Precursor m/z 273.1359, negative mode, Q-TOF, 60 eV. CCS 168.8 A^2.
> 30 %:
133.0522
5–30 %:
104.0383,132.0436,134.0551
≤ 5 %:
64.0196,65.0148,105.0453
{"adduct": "[M-H]-", "neutral_mass": "274.1430", "fragments": "133.0522 C6H5N4-", "formula": "C14H18N4O2", "rdbe": "8", "smiles": "O=C(CC1(O)CCCCC1)Nc1ccc2[nH]nnc2c1"}
